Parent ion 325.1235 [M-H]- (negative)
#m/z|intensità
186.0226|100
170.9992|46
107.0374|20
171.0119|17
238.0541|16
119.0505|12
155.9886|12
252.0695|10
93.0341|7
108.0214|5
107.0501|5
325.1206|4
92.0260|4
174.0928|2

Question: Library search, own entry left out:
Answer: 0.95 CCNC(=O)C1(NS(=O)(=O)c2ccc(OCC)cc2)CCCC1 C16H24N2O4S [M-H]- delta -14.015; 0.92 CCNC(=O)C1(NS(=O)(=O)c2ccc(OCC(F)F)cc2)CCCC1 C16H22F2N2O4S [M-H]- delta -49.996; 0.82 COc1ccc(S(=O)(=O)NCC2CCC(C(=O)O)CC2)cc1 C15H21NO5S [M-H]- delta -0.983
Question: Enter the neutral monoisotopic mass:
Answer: 326.1300
Question: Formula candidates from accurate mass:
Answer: C15H22N2O4S (+2.3 ppm), C17H24Cl2N2 (-2.7 ppm), C13H24FO6P (+4.1 ppm), C10H23ClN6O2S (+4.9 ppm), C17H20F2O4 (-6.7 ppm); 53 CHNOPSFCl formulas within 10 ppm
Question: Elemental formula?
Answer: C15H22N2O4S
Question: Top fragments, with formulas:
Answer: 252.0695 C12H14NO3S-, 238.0541 C11H12NO3S-, 186.0226 C7H8NO3S-, 171.0119 C7H7O3S-, 170.9992 C6H5NO3S-, 155.9886 C6H4O3S-, 107.0374 C6H5NO-, 93.0341 C6H5O-
Question: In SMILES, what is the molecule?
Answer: CCNC(=O)C1(NS(=O)(=O)c2ccc(OC)cc2)CCCC1
Question: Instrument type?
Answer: Bruker timsTOF Pro 2
Question: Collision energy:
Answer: 40 eV
Question: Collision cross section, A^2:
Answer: 178.5
